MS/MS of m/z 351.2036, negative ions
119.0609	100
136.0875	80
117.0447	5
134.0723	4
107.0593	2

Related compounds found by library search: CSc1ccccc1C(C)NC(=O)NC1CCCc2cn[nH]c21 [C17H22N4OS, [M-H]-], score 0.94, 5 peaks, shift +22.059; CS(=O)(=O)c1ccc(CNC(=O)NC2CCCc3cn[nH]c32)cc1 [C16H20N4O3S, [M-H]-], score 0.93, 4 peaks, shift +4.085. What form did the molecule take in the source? [M+HCOO]-. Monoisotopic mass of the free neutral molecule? 306.2056. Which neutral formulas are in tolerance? C16H26N4O2 (-0.6 ppm), C13H27FN4O3 (-4.3 ppm), C14H25F3N4 (+7.4 ppm); 12 CHNOPSFCl formulas within 10 ppm. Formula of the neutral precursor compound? C16H26N4O2. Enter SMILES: COCC1CCC(NC(=O)NC2CCCc3cn[nH]c32)CC1. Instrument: Bruker timsTOF Pro 2. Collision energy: 60 eV. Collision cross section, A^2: 191.0.
